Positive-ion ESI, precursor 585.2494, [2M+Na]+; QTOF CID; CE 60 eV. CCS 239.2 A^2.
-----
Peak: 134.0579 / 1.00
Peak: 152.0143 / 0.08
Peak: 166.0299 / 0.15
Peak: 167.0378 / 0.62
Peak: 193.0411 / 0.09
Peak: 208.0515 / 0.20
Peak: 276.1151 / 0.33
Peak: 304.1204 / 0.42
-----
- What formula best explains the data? C12H19N5OS
- Can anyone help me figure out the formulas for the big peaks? 304.1204 C12H19N5NaOS+, 167.0378 C6H7N4S+, 166.0299 C6H9NNaOS+, 152.0143 C5H7NNaOS+, 134.0579 C6H9NNaO+
- Any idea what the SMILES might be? O=C1NCCCCC1Sc1nnnn1C1CCCC1
